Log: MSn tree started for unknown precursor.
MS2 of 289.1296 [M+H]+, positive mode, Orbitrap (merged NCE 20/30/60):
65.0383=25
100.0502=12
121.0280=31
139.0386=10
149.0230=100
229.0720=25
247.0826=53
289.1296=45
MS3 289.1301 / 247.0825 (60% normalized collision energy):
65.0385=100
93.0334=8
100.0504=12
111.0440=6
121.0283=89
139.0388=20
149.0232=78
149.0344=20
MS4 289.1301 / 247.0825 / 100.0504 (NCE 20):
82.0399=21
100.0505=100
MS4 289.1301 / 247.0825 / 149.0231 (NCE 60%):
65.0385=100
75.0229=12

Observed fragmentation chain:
C14H17N4O3+, minus C3H6 gives C11H11N4O3+, minus C3H6N4 gives C8H5O3+
FORMULA	C14H16N4O3
SMILES	CC(C)n1ncnc1CNC(=O)c1cccc(C(=O)O)c1
